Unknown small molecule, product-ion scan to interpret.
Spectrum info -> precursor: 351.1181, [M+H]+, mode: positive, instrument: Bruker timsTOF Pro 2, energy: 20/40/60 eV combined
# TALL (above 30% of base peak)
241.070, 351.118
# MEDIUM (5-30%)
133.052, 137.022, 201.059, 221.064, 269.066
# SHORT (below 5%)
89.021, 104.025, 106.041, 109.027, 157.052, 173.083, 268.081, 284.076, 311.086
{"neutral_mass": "350.1103", "precursor_ion": "C15H14F3N6O+", "fragments": "269.066 C11H8F3N4O+; 241.070 C10H8F3N4+", "formula": "C15H13F3N6O", "rdbe": "11", "groups": "aniline nitrogen, nitrile, pyrrolidine, pyrimidine, trifluoromethyl", "smiles": "N#Cc1nccc(N2CCC(c3nc(C4CC4)no3)(C(F)(F)F)C2)n1"}
